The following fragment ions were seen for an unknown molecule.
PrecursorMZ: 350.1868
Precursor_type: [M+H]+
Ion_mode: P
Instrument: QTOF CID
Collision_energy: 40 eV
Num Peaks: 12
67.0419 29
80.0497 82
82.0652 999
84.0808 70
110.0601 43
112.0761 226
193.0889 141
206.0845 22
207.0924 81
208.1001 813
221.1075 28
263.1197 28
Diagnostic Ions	84.0808 = tetrahydropyridinium (piperidine type)
Formula	C21H23N3O2
Rdbe	12
Groups	amide; benzene ring; indole; piperidine
Name	1-methoxy-N-(2-phenyl-1H-indol-3-yl)piperidine-4-carboxamide
Smiles	CON1CCC(C(=O)Nc2c(-c3ccccc3)[nH]c3ccccc23)CC1
